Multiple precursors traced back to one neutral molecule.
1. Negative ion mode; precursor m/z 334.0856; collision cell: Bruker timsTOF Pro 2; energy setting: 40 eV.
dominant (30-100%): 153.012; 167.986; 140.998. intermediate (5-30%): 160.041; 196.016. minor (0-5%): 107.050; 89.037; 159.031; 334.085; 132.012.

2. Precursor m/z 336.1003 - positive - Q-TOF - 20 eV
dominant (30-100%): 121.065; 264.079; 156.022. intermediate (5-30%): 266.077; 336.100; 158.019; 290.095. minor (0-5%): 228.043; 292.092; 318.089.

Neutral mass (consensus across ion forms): 335.0929 from 334.0856 as [M-H]-; 335.0930 from 336.1003 as [M+H]+
Deduce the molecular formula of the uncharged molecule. C17H18ClNO4. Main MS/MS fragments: from the [M+H]+ precursor, 290.095 C16H17ClNO2+, 264.079 C14H15ClNO2+, 228.043 C10H11ClNO3+, 156.022 C7H7ClNO+, 121.065 C8H9O+. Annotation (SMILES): COc1cccc(COC(C)C(=O)Nc2ccc(O)c(Cl)c2)c1.
